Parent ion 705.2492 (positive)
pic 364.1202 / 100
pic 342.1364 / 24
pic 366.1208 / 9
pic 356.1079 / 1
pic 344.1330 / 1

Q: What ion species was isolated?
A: [2M+Na]+
Q: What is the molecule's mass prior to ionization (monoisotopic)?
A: 341.1297
Q: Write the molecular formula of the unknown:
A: C16H23NO5S
Q: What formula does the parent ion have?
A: C32H46N2NaO10S2+
Q: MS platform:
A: Bruker timsTOF Pro 2
Q: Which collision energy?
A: 40 eV
Q: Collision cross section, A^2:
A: 254.4
